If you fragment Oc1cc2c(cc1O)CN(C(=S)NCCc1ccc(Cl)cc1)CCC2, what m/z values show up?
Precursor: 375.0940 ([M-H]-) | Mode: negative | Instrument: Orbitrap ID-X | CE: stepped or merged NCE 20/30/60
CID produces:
178.0871 100 C10H12NO2-
375.0930 25 C19H20ClN2O2S-
135.0450 13 C8H7O2-
101.0176 12 C3H5N2S-
75.0019 10 CH3N2S-
149.0607 10 C9H9O2-
239.0410 7 C11H12ClN2S-
67.0298 7
57.9753 5 CNS-
213.0255 5 C9H10ClN2S-
122.0371 4
162.0686 4
123.0450 3 C7H7O2-
